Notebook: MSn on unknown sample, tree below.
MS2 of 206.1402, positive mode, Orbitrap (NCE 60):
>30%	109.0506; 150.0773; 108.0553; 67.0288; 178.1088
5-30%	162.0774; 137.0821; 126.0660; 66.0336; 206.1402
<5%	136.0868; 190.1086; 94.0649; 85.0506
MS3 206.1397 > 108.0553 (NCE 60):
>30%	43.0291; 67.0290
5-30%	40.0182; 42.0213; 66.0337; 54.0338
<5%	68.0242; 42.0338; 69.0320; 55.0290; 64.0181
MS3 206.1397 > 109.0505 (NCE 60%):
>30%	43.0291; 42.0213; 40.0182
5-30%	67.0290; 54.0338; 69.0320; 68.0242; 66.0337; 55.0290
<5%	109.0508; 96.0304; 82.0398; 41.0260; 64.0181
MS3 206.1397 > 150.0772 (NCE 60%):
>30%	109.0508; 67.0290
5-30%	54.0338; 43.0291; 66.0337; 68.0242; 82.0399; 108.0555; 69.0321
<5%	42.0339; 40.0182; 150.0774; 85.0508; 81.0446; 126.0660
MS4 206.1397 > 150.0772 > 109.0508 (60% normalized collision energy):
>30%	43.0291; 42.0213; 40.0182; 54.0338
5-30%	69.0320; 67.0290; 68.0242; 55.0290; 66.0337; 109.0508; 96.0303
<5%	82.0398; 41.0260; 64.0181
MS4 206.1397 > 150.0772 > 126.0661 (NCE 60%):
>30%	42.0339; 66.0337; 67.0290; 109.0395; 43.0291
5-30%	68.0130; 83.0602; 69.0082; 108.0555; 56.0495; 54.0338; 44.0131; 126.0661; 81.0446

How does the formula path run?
C10H16N5+ -(C4H8)-> C6H8N5+ -(C2H3N)-> C4H5N4+
Q: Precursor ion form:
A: [M+H]+
Q: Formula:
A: C10H15N5
Q: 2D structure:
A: n1cnc2nc(C)cc(N(CC)CC)n12
Q: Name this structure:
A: trapidil
